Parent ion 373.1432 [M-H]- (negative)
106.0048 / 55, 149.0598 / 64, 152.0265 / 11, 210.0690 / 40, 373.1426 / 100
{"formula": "C19H23ClN4O2", "fragments": "210.0690 C11H13ClNO-; 152.0265 C8H7ClN-; 106.0048 C4N3O-", "smiles": "CC(C)c1nc(C#N)c(NCC(c2ccccc2Cl)N2CCOCC2)o1", "name": "5-{[2-(2-chlorophenyl)-2-(morpholin-4-yl)ethyl]amino}-2-(propan-2-yl)-1,3-oxazole-4-carbonitrile", "instrument": "Bruker timsTOF Pro 2", "collision_energy": "stepped 20/40/60 eV", "ccs": "197.1"}
